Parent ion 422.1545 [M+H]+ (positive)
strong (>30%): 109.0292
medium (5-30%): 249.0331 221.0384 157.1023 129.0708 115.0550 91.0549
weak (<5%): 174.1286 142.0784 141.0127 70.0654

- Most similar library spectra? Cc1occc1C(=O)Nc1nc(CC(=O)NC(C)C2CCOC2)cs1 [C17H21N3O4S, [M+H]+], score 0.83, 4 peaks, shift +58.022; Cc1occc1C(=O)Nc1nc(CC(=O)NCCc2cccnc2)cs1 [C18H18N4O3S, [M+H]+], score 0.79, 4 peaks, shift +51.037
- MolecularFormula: C23H23N3O3S
- Determine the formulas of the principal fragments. 249.0331 C11H9N2O3S+; 129.0708 C10H9+; 115.0550 C9H7+; 109.0292 C6H5O2+; 91.0549 C7H7+
- Notable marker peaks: 91.0549 = benzyl/tropylium, 70.0654 = pyrrolinium (proline/pyrrolidine immonium)
- Top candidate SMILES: Cc1occc1C(=O)Nc1nc(CC(=O)N2CCCC2C=Cc2ccccc2)cs1
- MS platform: Bruker timsTOF Pro 2
- Which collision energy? 40 eV
- Collision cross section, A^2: 212.1
